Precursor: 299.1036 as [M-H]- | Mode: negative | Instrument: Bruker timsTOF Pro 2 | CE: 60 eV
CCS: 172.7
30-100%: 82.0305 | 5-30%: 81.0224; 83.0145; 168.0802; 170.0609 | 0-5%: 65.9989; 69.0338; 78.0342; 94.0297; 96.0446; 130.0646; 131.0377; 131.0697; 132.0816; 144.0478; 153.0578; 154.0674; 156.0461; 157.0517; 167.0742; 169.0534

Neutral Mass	300.1110
Formula	C16H16N2O4
Precursor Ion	C16H15N2O4-
Fragments	170.0609 C11H8NO-, 82.0305 C4H4NO-, 81.0224 C4H3NO-
Smiles	Cc1cc(CC(=O)Nc2ccc(C3CC3C(=O)O)cc2)no1
